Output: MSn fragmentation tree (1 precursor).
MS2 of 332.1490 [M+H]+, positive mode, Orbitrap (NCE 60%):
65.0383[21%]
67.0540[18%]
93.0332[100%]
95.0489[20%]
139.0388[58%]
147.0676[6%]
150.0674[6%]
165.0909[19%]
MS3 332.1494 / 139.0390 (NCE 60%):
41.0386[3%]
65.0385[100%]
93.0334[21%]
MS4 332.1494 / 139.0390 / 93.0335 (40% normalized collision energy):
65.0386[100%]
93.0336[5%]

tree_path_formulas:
C18H22NO5+, minus C11H15NO2 gives C7H7O3+, minus CH2O2 gives C6H5O+
Formula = C18H21NO5
Smiles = COc1cc2c(cc1OC)CN(C(C)c1ccc(C(=O)O)o1)CC2
